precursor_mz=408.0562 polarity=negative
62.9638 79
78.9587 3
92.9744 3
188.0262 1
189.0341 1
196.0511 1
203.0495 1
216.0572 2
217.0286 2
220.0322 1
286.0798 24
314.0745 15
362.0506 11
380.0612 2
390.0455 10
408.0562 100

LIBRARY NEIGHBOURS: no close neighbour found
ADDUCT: [M-H]-
FORMULA: C14H15F3N3O6P
PRECURSOR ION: C14H14F3N3O6P-
FRAGMENTS: 390.0455 C14H12F3N3O5P-, 362.0506 C13H12F3N3O4P-, 314.0745 C13H11F3N3O3-, 286.0798 C12H11F3N3O2-, 78.9587 O3P-, 62.9638 O2P-
DIAGNOSTIC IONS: 78.9587 = metaphosphate
CLASS: Benzodiazines
NAME: Fanapanel
SMILES: O=c1[nH]c2cc(C(F)(F)F)c(N3CCOCC3)cc2n(CP(=O)(O)O)c1=O
INSTRUMENT: Orbitrap ID-X, MSn scans merged into one pseudo-MS2
COLLISION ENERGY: merged NCE 20/40/45/60
